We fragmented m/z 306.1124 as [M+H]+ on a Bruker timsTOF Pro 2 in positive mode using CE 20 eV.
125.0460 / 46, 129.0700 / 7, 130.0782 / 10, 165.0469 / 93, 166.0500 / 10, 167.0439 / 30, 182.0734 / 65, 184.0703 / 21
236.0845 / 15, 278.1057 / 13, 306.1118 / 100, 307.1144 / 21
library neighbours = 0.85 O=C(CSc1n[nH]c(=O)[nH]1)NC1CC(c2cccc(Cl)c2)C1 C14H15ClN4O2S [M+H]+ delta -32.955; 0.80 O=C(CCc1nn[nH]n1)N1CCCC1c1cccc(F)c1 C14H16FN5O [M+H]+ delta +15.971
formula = C14H16ClN5O
fragments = 236.0845 C13H15ClNO+, 182.0734 C10H13ClN+, 165.0469 C10H10Cl+, 130.0782 C10H10+, 125.0460 C4H5N4O+
smiles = C1CCC(c2ccc(Cl)cc2)N1C(=O)CCc1nn[nH]n1
